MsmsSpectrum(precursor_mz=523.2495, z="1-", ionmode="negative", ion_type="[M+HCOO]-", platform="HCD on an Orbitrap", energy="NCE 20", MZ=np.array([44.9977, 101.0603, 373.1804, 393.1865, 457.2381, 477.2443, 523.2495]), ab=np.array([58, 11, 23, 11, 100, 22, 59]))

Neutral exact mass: 478.2531. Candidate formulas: C18H36ClFN10S (-1.0 ppm), C19H40F2N2O7S (-2.4 ppm), C27H36F2O5 (-3.7 ppm), C18H41ClF2N6S2 (+4.7 ppm); 87 CHNOPSFCl formulas within 5 ppm. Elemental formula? C27H36F2O5. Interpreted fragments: 477.2443 C27H35F2O5-, 457.2381 C27H34FO5-, 44.9977 CHO2-. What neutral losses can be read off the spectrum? CH2O2 (formic acid from the adduct) to 477.2443. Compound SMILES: CCCCC(=O)OCC(=O)C1C(C)CC2C3CC(F)C4=CC(=O)C=CC4(C)C3(F)C(O)CC21C. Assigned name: diflucortolone valerate.
